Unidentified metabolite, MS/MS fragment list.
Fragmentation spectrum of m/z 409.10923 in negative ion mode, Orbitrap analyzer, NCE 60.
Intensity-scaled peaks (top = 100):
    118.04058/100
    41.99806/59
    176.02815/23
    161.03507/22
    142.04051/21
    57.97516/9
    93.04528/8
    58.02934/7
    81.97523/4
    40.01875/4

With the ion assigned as [M-H]-, the free molecule has mass 409.10923 + 1.0073 = 410.1165.
Got 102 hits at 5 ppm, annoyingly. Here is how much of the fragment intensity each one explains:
C11H20ClFN10O2S +0.3 ppm, 100%
C19H18N6O3S +1.0 ppm, 100%
C12H24ClN8O2PS -1.0 ppm, 100%
C14H21F3N6OS2 -1.3 ppm, 100%
C16H19FN6O4S -1.8 ppm, 100%
Coverage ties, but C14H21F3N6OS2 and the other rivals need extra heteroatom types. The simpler C19H18N6O3S is right (+1.0 ppm; RDBE 14).
Observed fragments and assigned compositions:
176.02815 C8H6N3S-, loss of C11H11N3O3
161.03507 C8H5N2O2-, loss of C11H12N4OS
93.04528 C5H5N2-, loss of C14H12N4O3S
81.97523 C3NS-, loss of C16H17N5O3
58.02934 C2H4NO-, loss of C17H13N5O2S
41.99806 CNO-, loss of C18H17N5O2S; cyanate
40.01875 C2H2N-, loss of C17H15N5O3S
Assign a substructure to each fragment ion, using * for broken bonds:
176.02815 *c1csc(Nc2ccccn2)n1
161.03507 *NC(=O)c1ccc(NC(*)=O)cc1
93.04528 *Nc1ccccn1
81.97523 *c1csc(*)n1
Formula C19H18N6O3S - structure NC(=O)CCNC(=O)c1ccc(NC(=O)c2csc(Nc3ccccn3)n2)cc1.
